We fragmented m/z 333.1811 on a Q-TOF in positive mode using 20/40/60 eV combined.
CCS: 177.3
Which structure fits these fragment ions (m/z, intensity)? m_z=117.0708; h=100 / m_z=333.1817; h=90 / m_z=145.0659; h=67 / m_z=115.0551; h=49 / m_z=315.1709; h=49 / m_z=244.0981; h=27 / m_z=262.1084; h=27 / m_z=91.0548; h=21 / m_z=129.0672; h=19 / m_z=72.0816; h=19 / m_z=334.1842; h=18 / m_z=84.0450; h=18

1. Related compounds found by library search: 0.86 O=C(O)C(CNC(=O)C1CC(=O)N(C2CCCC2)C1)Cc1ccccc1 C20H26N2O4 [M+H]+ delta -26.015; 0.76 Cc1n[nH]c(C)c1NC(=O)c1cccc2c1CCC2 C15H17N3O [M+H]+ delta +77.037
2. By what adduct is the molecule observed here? [M+H]+
3. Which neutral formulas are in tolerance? C18H24N2O4 (+0.7 ppm), C19H25FN2S (+4.7 ppm), C16H21FN6O (-6.8 ppm); 35 CHNOPSFCl formulas within 10 ppm
4. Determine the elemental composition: C18H24N2O4
5. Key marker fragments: 91.0548 = benzyl/tropylium
6. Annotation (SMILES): CC(C)N1CC(C(=O)NCC(Cc2ccccc2)C(=O)O)CC1=O
